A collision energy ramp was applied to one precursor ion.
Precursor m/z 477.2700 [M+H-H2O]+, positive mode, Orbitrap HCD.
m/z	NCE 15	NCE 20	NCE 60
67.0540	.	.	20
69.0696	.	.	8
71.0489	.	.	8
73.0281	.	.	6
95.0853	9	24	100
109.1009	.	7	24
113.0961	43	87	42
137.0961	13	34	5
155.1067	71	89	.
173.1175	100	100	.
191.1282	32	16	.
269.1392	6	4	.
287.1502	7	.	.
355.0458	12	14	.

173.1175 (C9H17O3+) dominates at low energy and 95.0853 (C7H11+) at high energy.
- Peak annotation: 191.1282 C9H19O4+; 173.1175 C9H17O3+; 155.1067 C9H15O2+; 137.0961 C9H13O+; 113.0961 C7H13O+; 109.1009 C8H13+; 95.0853 C7H11+; 67.0540 C5H7+
- Formula: C23H42O11
- Write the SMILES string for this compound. CCC(C)C(CC(O)CC(=O)O)OC(=O)CC(O)CC(OC1OC(CO)C(O)C1O)C(C)CC
